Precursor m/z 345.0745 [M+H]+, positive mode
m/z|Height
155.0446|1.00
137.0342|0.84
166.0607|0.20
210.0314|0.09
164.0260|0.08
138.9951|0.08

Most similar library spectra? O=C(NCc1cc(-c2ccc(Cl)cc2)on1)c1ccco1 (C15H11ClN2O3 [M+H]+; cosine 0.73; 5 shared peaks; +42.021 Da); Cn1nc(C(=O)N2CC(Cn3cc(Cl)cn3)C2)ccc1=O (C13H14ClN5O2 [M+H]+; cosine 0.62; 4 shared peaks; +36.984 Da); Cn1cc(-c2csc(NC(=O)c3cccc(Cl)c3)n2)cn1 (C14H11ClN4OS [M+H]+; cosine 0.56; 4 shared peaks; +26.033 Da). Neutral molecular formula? C16H13ClN4O3. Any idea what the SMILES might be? c1cc(Cl)ccc1-c1cc(CNC(=O)c2ccc(=O)n(C)n2)no1. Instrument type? Orbitrap ID-X. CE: NCE 30%.
